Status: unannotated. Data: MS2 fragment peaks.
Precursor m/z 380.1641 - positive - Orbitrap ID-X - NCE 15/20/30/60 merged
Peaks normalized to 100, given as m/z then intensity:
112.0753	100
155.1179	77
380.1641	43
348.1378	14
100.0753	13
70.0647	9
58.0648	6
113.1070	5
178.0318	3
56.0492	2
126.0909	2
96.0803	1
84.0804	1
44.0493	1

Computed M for [M+H]+: 380.1641 - 1.0073 = 379.1568
The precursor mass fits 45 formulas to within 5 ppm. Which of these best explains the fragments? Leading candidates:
C16H19F2N7O2 0.0 ppm, 99%
C18H25N3O4S +0.6 ppm, 100%
C11H25N9O2S2 -1.2 ppm, 99%
Discriminating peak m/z 178.0318: C18H25N3O4S explains as C9H8NOS+; C16H19F2N7O2 has no candidate.
Preferred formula C18H25N3O4S -- +0.6 ppm, RDBE 8, strongest fragment support.
My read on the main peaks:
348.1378 C17H22N3O3S+, loss of methanol (CH4O)
155.1179 C8H15N2O+, loss of C10H11NO3S
113.1070 C6H13N2+, loss of C12H13NO4S
112.0753 C6H10NO+, loss of C12H16N2O3S
100.0753 C5H10NO+, loss of C13H16N2O3S
70.0647 C4H8N+, loss of C14H18N2O4S
58.0648 C3H8N+, loss of C15H18N2O4S
Substructures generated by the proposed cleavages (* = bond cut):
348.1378 *C(=O)c1c(NC(=O)CN2CCCN(C(C)=O)CC2)sc2c1CCC2
155.1179 *CN1CCCN(C(C)=O)CC1
113.1070 *CN1CCCN(*)CC1
Confirmed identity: methyl 2-{[(4-acetyl-1,4-diazepan-1-yl)acetyl]amino}-5,6-dihydro-4H-cyclopenta[b]thiophene-3-carboxylate, C18H25N3O4S, COC(=O)c1c(NC(=O)CN2CCCN(C(C)=O)CC2)sc2c1CCC2
